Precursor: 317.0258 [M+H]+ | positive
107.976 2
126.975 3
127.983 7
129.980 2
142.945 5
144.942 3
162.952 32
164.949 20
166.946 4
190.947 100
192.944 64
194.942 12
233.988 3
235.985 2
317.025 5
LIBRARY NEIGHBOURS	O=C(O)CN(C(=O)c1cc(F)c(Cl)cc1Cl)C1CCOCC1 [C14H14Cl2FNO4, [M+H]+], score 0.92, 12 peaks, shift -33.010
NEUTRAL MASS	316.0182
FORMULA	C13H11Cl2FN2O2
FRAGMENTS	233.988 C9H7Cl2FNO+; 190.947 C7H2Cl2FO+; 162.952 C6H2Cl2F+; 142.945 C6HCl2+; 127.983 C6H2ClF+
SMILES	Cc1cc(CN(C)C(=O)c2cc(F)c(Cl)cc2Cl)no1
INSTRUMENT	Bruker timsTOF Pro 2
COLLISION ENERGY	stepped 20/40/60 eV
CCS	164.5
